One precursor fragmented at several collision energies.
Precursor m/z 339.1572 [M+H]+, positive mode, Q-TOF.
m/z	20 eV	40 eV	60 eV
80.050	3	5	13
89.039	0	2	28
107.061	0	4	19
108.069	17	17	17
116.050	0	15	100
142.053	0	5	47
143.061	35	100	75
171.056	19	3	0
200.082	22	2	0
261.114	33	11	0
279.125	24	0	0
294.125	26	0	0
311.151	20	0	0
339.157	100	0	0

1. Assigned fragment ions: 200.082 C11H10N3O+; 171.056 C10H7N2O+; 143.061 C9H7N2+; 142.053 C9H6N2+; 108.069 C6H8N2+; 107.061 C6H7N2+; 80.050 C5H6N+
2. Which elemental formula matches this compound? C17H18N6O2
3. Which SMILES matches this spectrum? n1nc(C2CN(C(=O)c3cc(-n4cccc4)ccn3)CC2OC)c[nH]1
